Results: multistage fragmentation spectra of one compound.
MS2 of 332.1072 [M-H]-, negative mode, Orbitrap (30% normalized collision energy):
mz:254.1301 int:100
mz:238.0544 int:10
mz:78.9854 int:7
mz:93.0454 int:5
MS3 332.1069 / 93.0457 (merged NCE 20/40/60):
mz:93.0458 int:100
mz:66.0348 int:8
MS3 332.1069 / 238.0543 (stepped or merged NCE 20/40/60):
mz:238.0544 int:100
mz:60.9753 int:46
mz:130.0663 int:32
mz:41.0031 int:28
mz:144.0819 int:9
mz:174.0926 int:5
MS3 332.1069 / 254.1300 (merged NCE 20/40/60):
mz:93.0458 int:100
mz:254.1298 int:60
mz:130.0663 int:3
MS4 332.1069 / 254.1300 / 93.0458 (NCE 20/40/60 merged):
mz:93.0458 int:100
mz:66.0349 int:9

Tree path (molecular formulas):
C16H18N3O3S-, minus C11H13NO3S gives C5H5N2-
C16H18N3O3S-, minus C5H6N2 gives C11H12NO3S-
C16H18N3O3S-, minus CH2O2S gives C15H16N3O-, minus C10H11NO gives C5H5N2-
What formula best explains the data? C16H19N3O3S
Compound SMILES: Cc1ccc(C)c(N(CC(=O)Nc2cccnc2)S(C)(=O)=O)c1
